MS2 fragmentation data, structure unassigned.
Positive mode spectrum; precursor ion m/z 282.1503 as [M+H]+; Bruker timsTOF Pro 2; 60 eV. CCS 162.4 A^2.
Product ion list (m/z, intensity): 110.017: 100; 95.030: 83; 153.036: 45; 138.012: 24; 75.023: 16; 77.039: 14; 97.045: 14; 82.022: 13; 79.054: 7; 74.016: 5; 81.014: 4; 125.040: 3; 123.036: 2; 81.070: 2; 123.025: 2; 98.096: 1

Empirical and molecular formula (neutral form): C15H20FNO3
Identify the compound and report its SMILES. c1(F)ccc(OC)c(C(=O)NCCC2(COC)CC2)c1
